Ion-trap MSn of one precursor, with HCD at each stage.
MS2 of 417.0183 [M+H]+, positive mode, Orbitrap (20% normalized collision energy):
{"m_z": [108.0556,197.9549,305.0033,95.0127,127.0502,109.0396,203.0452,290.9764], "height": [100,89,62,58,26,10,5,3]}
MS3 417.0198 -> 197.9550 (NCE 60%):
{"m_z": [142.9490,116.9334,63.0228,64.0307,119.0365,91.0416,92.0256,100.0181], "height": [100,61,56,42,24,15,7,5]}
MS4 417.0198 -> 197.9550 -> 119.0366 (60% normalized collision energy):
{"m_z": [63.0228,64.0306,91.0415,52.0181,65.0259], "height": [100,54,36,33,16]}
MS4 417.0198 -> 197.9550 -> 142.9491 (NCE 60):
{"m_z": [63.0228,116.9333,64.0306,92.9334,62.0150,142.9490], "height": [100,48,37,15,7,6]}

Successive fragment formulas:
C17H14BrN4O4+ -(C10H9N3O3)-> C7H5BrNO+ -(C2HNO)-> C5H4Br+
{"formula": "C17H13BrN4O4", "name": "4-bromo-2-[(E)-{2-[(3-methyl-1H-pyrazol-5-yl)carbonyl]hydrazinylidene}methyl]phenyl furan-2-carboxylate", "smiles": "Cc1cc(C(=O)NN=Cc2cc(Br)ccc2OC(=O)c2ccco2)n[nH]1"}
